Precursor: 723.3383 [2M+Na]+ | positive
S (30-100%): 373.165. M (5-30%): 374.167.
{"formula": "C20H22N4O2", "instrument": "Bruker timsTOF Pro 2", "collision_energy": "20 eV", "ccs": "268.2"}
